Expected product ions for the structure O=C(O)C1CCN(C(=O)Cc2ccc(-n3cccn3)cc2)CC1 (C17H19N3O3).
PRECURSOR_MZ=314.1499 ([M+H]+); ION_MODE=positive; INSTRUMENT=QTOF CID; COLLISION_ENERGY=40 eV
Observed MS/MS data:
(84.081, 19) = C5H10N+; (94.065, 3) = C6H8N+; (112.076, 41) = C6H10NO+; (128.062, 3); (130.065, 5) = C9H8N+; (130.087, 24) = C6H12NO2+; (157.077, 100) = C10H9N2+; (185.071, 9) = C11H9N2O+
Collision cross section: 165.5
